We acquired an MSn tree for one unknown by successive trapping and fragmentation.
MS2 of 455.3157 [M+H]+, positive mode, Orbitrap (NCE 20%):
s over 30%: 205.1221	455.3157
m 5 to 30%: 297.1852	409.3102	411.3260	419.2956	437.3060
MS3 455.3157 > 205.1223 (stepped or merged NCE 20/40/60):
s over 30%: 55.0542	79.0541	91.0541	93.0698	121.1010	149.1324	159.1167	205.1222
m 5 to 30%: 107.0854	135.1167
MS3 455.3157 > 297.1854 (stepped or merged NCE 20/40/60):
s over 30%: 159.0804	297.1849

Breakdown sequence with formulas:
C29H43O4+ -(C16H26O2)-> C13H17O2+
C29H43O4+ -(C9H18O2)-> C20H25O2+
{"formula": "C29H42O4", "class": "Lipids and lipid-like molecules > Steroids and steroid derivatives", "smiles": "C=C(CCC(C)C1CCC2C3=C(C(=O)CC21C)C1(C)CCC(=O)C(C)C1CC3)C(C)C(=O)O", "name": "Antcin A"}
